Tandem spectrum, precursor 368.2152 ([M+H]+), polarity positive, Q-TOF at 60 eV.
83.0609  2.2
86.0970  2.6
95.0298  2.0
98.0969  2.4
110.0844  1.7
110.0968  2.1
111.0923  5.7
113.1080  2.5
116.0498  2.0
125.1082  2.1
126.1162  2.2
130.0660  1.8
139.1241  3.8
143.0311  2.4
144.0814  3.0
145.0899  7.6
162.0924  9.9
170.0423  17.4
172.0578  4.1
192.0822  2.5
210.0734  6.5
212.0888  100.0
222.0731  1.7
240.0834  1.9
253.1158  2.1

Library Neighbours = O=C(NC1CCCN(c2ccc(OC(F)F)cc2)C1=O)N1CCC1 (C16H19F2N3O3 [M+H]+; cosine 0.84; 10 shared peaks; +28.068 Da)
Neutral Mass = 367.2071
Candidate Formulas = C21H31ClFNO (+0.3 ppm), C20H31FNO2P (+0.8 ppm), C19H27F2N3O2 (+2.2 ppm), C19H33N3S2 (-10.0 ppm); 38 CHNOPSFCl formulas within 10 ppm
Formula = C19H27F2N3O2
Precursor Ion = C19H28F2N3O2+
Fragments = 212.0888 C11H12F2NO+, 210.0734 C11H10F2NO+, 170.0423 C8H6F2NO+
Smiles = CC(C)N1CCN(C2CCCN(c3ccc(OC(F)F)cc3)C2=O)CC1
